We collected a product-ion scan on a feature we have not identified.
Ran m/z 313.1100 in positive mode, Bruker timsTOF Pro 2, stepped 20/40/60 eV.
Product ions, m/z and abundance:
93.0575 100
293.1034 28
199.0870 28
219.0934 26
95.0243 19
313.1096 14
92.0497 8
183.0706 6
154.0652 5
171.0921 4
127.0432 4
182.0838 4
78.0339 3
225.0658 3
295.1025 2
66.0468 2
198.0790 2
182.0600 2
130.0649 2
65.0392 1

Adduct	[M+H]+
Neutral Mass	312.1023
Fragments	293.1034 C16H13N4O2+, 219.0934 C12H12FN2O+, 199.0870 C12H11N2O+, 95.0243 C4H3N2O+, 92.0497 C6H6N+
Neutral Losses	FH (hydrogen fluoride) to 293.1034
Formula	C16H13FN4O2
Smiles	O=C(Nc1ccc(OCc2ccccn2)c(F)c1)c1cnc[nH]1
